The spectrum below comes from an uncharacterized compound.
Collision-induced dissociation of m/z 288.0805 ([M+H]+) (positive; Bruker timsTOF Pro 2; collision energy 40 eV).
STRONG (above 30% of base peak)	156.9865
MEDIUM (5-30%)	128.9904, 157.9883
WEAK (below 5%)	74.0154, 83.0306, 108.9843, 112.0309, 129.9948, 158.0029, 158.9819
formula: C13H15ClFNO3
smiles: COC(=O)C(C)(C)CNC(=O)c1cccc(F)c1Cl
